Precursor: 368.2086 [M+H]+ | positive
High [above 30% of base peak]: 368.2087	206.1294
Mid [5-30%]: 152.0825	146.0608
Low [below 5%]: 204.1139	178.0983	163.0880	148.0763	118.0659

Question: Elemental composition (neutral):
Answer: C20H25N5O2
Question: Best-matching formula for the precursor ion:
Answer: C20H26N5O2+
Question: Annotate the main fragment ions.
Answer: 206.1294 C11H16N3O+; 204.1139 C11H14N3O+; 152.0825 C7H10N3O+; 146.0608 C9H8NO+
Question: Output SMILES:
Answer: CCn1ccnc(N2CCC(NC(=O)c3cccnc3C3CC3)CC2)c1=O
Question: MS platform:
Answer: Bruker timsTOF Pro 2
Question: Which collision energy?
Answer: 20 eV
Question: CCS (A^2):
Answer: 190.7
